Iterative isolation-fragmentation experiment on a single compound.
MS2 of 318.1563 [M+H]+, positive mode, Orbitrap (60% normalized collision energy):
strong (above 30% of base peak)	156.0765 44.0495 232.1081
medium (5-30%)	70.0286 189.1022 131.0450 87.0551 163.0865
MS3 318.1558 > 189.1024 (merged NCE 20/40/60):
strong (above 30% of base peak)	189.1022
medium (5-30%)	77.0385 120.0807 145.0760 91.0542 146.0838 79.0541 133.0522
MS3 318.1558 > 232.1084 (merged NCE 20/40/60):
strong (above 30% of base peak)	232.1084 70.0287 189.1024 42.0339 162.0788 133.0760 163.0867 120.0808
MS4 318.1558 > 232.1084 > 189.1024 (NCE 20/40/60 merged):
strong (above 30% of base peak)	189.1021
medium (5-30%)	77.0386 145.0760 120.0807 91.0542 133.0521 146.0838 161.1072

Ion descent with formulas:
C15H20N5O3+ -(C4H7N3O2)-> C11H13N2O+
C15H20N5O3+ -(C3H6N2O)-> C12H14N3O2+ -(CHNO)-> C11H13N2O+
Provide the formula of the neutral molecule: C15H19N5O3. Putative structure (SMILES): Cc1nn(CCNC(=O)N2CCNC2=O)c(C)c1-c1ccco1.
